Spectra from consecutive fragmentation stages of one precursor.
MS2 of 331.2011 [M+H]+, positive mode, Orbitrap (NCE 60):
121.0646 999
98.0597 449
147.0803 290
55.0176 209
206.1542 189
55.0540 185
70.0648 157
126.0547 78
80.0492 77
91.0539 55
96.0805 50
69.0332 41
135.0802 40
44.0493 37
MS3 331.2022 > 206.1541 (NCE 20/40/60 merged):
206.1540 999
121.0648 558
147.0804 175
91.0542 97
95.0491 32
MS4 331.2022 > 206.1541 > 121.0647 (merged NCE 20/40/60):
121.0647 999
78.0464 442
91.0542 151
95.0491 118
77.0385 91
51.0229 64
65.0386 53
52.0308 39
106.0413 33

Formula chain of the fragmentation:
C19H27N2O3+ -(C6H7NO2)-> C13H20NO+ -(C5H11N)-> C8H9O+
1. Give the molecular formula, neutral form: C19H26N2O3
2. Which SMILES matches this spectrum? COc1ccc(CC2CCCN(C(=O)C3CCNC(=O)C3)C2)cc1
